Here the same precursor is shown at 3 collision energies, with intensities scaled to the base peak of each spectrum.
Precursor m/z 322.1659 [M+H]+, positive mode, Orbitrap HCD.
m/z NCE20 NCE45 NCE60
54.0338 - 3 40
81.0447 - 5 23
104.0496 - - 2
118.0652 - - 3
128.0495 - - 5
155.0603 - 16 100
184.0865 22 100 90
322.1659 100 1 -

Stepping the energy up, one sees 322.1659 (C18H20N5O+) lose its lead to 155.0603 (C10H7N2+).
1. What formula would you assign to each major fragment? 184.0865 C11H10N3+, 155.0603 C10H7N2+, 81.0447 C4H5N2+, 54.0338 C3H4N+
2. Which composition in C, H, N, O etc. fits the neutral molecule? C18H19N5O
3. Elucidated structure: c1(C2(OC)CN(c3ccnc(-c4ccccc4)n3)C2)ccnn1C
